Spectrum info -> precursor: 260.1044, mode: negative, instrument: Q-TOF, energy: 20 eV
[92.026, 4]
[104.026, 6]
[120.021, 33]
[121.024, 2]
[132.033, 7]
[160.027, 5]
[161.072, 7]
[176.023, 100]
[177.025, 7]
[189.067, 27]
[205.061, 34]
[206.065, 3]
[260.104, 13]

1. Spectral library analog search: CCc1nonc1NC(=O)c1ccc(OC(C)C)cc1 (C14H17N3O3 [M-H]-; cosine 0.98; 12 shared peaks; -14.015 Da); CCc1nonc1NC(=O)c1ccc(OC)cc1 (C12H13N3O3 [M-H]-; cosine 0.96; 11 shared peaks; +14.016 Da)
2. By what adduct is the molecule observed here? [M-H]-
3. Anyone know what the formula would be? C13H15N3O3
4. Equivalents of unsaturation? 8
5. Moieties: amide; benzene ring
6. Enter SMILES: CCOc1ccc(C(=O)Nc2nonc2CC)cc1
